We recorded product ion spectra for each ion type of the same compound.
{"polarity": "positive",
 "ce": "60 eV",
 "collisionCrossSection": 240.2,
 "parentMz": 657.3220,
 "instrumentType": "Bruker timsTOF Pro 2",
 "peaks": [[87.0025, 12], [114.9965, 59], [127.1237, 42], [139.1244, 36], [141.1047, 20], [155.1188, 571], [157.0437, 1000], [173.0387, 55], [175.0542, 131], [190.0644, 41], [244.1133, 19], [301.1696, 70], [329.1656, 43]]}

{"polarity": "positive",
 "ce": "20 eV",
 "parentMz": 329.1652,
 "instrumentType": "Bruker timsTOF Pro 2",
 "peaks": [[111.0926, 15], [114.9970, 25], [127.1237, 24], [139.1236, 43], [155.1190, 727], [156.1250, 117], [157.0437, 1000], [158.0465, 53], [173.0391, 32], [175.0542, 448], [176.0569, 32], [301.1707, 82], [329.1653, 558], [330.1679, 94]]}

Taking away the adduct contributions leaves 328.1574 from 657.3220 as [2M+H]+, 328.1579 from 329.1652 as [M+H]+.
Q: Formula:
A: C14H24N4O3S
Q: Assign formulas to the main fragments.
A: from the [M+H]+ precursor, 301.1707 C13H25N4O2S+, 157.0437 C6H9N2OS+, 155.1190 C8H15N2O+, 139.1236 C8H15N2+
Q: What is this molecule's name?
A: 1,3,5,6-tetramethyl-4-{[1-(propan-2-yl)-1H-imidazol-4-yl]sulfonyl}piperazin-2-one
Q: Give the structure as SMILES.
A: CC1C(C)N(S(=O)(=O)c2cn(C(C)C)cn2)C(C)C(=O)N1C
